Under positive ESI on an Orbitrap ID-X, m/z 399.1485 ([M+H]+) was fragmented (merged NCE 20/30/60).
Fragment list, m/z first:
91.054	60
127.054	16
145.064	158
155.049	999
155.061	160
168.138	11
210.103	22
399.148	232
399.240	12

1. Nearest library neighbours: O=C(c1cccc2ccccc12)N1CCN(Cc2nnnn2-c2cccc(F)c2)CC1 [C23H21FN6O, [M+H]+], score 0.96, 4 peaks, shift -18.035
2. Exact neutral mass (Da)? 398.1413
3. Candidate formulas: C20H22N4O3S (-0.1 ppm), C15H23ClN8OS (+2.1 ppm), C13H19FN10O2S (+3.8 ppm), C17H29ClF2N2S2 (-4.1 ppm); 73 CHNOPSFCl formulas within 5 ppm
4. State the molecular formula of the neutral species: C20H22N4O3S
5. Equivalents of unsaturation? 12
6. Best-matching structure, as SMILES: Cn1cnc(S(=O)(=O)N2CCCN(C(=O)c3cccc4ccccc34)CC2)c1
